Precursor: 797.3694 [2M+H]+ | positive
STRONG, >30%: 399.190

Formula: C20H25F3N2O3
Instrument: Bruker timsTOF Pro 2
Collision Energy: 20 eV
Ccs: 272.2
